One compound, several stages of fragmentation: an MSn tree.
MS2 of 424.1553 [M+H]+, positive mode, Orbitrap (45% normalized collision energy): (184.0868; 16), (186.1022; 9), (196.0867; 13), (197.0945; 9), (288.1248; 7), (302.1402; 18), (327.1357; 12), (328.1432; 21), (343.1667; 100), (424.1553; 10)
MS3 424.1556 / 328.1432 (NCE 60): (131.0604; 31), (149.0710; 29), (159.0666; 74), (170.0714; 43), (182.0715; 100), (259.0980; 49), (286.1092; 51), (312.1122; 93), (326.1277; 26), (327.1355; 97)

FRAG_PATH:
C20H22N7O2S+, minus CH6NO2S gives C19H16N6+
{"formula": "C20H21N7O2S", "name": "VEGFR-2-IN-6", "smiles": "Cc1ccc(Nc2nccc(N(C)c3ccc4c(C)[nH]nc4c3)n2)cc1S(N)(=O)=O"}
